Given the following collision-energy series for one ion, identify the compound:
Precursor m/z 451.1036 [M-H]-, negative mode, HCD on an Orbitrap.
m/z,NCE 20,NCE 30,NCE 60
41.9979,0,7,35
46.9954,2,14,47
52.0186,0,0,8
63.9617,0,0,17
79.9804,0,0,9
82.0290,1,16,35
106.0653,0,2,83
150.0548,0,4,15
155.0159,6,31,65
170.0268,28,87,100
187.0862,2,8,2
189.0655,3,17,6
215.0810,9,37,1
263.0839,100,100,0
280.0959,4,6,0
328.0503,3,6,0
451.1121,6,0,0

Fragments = 46.9954 CH3S-, 41.9979 CNO-
Formula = C20H25ClN4O2S2
Smiles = CCCSc1ncc(Cl)c(C(=O)NC(CCSC)C(=O)Nc2ccc(C)cc2)n1
